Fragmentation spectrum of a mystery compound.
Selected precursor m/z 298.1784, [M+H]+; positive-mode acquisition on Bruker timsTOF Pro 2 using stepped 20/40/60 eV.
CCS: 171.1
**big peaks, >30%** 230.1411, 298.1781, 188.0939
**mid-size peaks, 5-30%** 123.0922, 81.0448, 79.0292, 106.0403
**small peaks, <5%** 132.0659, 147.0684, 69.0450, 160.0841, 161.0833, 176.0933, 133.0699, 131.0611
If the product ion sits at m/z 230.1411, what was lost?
C3H4N2
What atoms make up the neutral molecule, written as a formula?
C15H19N7
Index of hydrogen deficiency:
10
Structure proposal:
Cc1ccn(-c2ccc(NCC(C)Cn3cccn3)nn2)n1
